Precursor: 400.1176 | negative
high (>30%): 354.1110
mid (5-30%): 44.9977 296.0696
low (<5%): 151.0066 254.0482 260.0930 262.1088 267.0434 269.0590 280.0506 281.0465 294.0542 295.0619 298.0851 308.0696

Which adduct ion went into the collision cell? [M+HCOO]-. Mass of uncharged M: 355.1200. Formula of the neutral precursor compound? C18H18ClN5O. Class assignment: Aniline and substituted anilines. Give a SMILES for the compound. OCCCNc1cc(-c2ccnc(Nc3cccc(Cl)c3)n2)ccn1. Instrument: Orbitrap ID-X, MSn scans merged into one pseudo-MS2. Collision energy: NCE 15/20/40/60 merged.
